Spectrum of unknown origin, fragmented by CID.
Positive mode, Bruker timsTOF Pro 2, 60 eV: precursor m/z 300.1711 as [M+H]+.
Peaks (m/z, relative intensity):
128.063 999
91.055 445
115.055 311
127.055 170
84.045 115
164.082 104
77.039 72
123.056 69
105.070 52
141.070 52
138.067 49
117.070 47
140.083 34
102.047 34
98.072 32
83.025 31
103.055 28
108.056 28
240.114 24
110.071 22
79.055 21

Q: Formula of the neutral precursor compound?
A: C17H21N3O2
Q: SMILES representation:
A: c1(NCC2(c3ccccc3)CC(O)C2)nc(C)cc(OC)n1
